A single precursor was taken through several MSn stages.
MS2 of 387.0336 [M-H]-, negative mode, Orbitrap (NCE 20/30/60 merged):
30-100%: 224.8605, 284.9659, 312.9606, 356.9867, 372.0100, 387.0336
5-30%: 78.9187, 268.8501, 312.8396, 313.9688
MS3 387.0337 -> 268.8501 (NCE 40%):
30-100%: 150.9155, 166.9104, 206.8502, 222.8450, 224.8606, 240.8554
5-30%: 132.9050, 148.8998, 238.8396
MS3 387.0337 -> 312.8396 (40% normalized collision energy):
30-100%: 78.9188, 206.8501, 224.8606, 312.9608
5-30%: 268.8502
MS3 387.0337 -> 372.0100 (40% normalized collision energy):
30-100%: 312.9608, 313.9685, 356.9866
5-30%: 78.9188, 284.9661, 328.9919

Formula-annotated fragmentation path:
C18H16BrN2O3- -(CH3)-> C17H13BrN2O3-
- What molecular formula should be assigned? C18H17BrN2O3
- Give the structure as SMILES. COc1cc(Nc2ccnc3ccc(Br)cc23)cc(OC)c1OC
- Name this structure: SGC-GAK-1
